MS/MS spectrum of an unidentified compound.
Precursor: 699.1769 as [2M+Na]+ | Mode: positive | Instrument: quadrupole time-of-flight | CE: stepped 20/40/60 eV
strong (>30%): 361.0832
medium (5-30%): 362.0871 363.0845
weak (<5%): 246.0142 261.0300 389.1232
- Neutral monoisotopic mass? 338.0936
- Which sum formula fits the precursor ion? C30H36N4NaO10S2+
- For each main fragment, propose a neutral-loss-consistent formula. 361.0832 C15H18N2NaO5S+
- Any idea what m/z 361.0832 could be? C15H18N2NaO5S+
- Assigned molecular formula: C15H18N2O5S
- Count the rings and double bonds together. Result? 8
- Which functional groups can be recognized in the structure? carboxylic acid; methoxy; sulfonamide; benzene ring; pyridine
- Compound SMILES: CCCC(NS(=O)(=O)c1ccc(OC)c2cccnc12)C(=O)O
